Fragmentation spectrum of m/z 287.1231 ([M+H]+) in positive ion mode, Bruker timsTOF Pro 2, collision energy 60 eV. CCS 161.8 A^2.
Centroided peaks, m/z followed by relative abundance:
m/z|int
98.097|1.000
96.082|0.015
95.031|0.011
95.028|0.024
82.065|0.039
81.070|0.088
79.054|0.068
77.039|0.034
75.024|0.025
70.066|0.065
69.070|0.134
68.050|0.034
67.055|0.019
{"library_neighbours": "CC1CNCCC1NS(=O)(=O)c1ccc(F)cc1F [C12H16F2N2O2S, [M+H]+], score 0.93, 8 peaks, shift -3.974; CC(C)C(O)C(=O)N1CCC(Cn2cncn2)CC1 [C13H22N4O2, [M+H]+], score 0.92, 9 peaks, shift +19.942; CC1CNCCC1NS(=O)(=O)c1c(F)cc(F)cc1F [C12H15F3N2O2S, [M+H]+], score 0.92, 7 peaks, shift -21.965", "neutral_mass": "286.1151", "formula": "C13H19FN2O2S", "fragments": "98.097 C6H12N+; 81.070 C6H9+; 79.054 C6H7+; 70.066 C4H8N+; 69.070 C5H9+", "rdbe": "5", "smiles": "CN(C1CCCNCC1)S(=O)(=O)c1cccc(F)c1", "name": "N-(azepan-4-yl)-3-fluoro-N-methylbenzene-1-sulfonamide"}
